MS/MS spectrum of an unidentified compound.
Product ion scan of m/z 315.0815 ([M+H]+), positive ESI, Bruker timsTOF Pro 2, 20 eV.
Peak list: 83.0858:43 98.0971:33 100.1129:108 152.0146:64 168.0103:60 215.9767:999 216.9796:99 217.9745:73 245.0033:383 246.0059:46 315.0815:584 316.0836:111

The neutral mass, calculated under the [M+H]+ assumption, is 315.0815 - 1.0073 = 314.0742 Da.
Only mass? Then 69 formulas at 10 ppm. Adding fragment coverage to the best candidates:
C13H15FN2O4S +1.8 ppm, 84%
C9H14N8OS2 +3.3 ppm, 84%
C16H14N2O3S +5.4 ppm, 84%
While C13H15FN2O4S and C9H14N8OS2 explain an equal share of the peaks, the assignment goes to C13H15FN2O4S (+1.8 ppm, RDBE 7).
Consistent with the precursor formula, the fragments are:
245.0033 C8H6FN2O4S+, loss of C5H10
215.9767 C7H3FNO4S+, loss of C6H13N
152.0146 C7H3FNO2+, loss of C6H13NO2S
100.1129 C6H14N+, loss of C7H2FNO4S
98.0971 C6H12N+, loss of C7H4FNO4S
83.0858 C6H11+, loss of C7H5FN2O4S
Bond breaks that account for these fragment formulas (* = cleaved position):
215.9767 *S(=O)(=O)c1cc2oc(=O)[nH]c2cc1F
152.0146 *c1cc2oc(=O)[nH]c2cc1F
100.1129 *N1CC(C)(CC)C1
98.0971 *N1CC(C)(CC)C1
The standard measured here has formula C13H15FN2O4S and structure CCC1(C)CN(S(=O)(=O)c2cc3oc(=O)[nH]c3cc2F)C1.
